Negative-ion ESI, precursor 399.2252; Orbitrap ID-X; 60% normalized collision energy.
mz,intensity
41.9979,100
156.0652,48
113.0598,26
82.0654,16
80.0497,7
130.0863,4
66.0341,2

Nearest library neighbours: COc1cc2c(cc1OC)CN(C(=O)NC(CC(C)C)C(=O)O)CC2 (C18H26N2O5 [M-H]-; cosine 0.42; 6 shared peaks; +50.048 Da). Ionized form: [M-H]-. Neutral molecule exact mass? 400.2322. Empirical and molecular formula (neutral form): C18H32N4O6. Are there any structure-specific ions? 41.9979 = cyanate. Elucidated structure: CCC(C)C(NC(=O)N1CCN(C(=O)NC(C(=O)O)C(C)CC)CC1)C(=O)O.
